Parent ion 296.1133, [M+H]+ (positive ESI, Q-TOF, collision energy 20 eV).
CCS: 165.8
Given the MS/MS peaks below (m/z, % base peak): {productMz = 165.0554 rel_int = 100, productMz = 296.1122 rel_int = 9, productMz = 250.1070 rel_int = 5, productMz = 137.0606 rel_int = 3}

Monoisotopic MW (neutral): 295.1056
From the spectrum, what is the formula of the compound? C14H17NO6
Exercise: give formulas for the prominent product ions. 250.1070 C13H16NO4+; 165.0554 C9H9O3+; 137.0606 C8H9O2+
SMILES: COc1cc(OC)cc(C(=O)N2CCOC(C(=O)O)C2)c1
